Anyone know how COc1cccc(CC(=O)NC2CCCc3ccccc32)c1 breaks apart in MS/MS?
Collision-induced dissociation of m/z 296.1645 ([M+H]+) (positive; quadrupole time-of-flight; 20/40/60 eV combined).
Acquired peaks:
<productMz>77.039 91.055 115.055 116.063 121.065 129.070 131.086 149.060 166.087</productMz>
<abundance>2.4 45.0 4.0 7.9 53.8 5.9 100.0 10.7 20.2</abundance>
<assignment>"C6H5+" "C7H7+" "C9H7+" "C9H8+" "C8H9O+" "C10H9+" "C10H11+" "C9H9O2+" "C9H12NO2+"</assignment>
